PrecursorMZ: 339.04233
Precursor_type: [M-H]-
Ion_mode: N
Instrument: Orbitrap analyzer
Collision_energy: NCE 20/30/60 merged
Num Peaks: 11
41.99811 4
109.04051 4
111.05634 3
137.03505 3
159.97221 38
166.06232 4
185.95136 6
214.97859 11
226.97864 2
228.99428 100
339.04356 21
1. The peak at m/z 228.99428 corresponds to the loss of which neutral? C5H6N2O
2. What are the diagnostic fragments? 41.99811 = cyanate
3. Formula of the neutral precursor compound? C14H14Cl2N4O2
4. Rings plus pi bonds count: 9
5. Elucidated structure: Cc1noc(C2CN(CC(=O)Nc3ccc(Cl)c(Cl)c3)C2)n1
